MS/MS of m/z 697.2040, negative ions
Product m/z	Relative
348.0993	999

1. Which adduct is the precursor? [2M-H]-
2. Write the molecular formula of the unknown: C19H15N3O4
3. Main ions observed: 348.0993 C19H14N3O4-
4. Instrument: Bruker timsTOF Pro 2
5. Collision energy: 20 eV
6. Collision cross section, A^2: 261.9
